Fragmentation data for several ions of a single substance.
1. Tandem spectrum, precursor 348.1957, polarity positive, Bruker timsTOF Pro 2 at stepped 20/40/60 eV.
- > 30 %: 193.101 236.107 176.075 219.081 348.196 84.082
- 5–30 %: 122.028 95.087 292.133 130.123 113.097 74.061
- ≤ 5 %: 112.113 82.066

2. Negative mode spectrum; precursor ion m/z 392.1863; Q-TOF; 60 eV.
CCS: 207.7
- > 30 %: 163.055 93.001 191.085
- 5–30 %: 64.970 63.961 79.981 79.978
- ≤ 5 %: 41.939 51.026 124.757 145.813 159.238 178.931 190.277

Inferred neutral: 347.1884 from 348.1957 as [M+H]+; 347.1881 from 392.1863 as [M+HCOO]-
Which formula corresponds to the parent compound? C15H29N3O4S. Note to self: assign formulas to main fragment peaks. from the [M+HCOO]- precursor, 191.085 C7H15N2O2S-, 163.055 C5H11N2O2S-, 93.001 C2H5O2S-, 64.970 HO2S-, 63.961 O2S-. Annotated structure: CCS(=O)(=O)N1CCC(NC(=O)NC2CCOC(C)(C)C2)CC1.
